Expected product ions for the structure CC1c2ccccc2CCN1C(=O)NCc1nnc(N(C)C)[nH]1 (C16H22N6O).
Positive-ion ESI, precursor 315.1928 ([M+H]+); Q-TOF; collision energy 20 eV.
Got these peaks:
315.194 19 C16H23N6O+
174.092 17 C11H12NO+
168.088 100 C6H10N5O+
148.112 45 C10H14N+
142.109 3 C5H12N5+
131.086 5 C10H11+
125.083 21 C5H9N4+
